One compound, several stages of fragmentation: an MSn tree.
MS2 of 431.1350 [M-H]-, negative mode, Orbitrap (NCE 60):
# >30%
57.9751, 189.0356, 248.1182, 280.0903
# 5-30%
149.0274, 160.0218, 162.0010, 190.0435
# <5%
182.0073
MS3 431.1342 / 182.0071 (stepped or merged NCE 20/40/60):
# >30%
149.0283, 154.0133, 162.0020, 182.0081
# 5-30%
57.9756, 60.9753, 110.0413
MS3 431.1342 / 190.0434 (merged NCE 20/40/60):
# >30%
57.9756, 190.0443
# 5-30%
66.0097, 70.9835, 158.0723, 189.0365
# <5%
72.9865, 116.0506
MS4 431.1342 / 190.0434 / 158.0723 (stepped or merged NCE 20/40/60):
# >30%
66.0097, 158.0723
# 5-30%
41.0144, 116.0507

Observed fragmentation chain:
C24H20FN4OS-, minus C15H12FNO gives C9H8N3S-, minus S gives C9H8N3-
Which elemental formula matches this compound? C24H21FN4OS. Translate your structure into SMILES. O=C(CSc1nnc(Cc2ccccc2)n1Cc1ccccc1)Nc1ccc(F)cc1.
